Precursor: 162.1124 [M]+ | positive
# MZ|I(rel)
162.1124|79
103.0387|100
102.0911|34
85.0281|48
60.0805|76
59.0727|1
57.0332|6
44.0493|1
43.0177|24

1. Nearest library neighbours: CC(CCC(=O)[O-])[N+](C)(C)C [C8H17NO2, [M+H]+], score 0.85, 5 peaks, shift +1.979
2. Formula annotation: C7H16NO3+
3. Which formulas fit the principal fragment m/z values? 103.0387 C4H7O3+; 102.0911 C5H12NO+; 85.0281 C4H5O2+; 60.0805 C3H10N+; 57.0332 C3H5O+; 43.0177 C2H3O+
4. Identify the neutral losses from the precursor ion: C3H9N (trimethylamine) to 103.0387; C2H4O2 (acetic acid) to 102.0911
5. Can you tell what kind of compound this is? Organonitrogen compounds / Quaternary ammonium salts
6. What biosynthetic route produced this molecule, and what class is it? Fatty acids; Fatty esters; Fatty acyl carnitines
7. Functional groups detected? carboxylic acid, alcohol, quaternary ammonium
8. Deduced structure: C(C(=O)O)C(O)C[N+](C)(C)C
9. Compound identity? L-carnitine
10. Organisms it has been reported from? Homo sapiens, Caenorhabditis elegans
11. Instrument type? Orbitrap ID-X
12. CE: NCE 30%
